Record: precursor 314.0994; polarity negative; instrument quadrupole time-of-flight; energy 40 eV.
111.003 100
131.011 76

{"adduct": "[M-H]-", "neutral_mass": "315.1082", "formula": "C15H16F3NO3", "smiles": "c1c(C(=O)N2CCCC(CC(=O)O)CC2)cc(F)c(F)c1F"}
